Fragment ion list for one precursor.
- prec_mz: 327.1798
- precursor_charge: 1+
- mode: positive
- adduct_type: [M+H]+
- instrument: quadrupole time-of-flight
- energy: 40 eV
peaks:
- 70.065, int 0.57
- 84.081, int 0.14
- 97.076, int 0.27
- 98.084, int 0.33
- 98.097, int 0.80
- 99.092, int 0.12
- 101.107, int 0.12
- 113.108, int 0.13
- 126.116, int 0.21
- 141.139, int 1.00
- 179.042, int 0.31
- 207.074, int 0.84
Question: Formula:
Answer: C16H21F3N4
Question: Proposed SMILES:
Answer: CC(CN1CCN(C)CC1)Nc1cc(C#N)ccc1C(F)(F)F
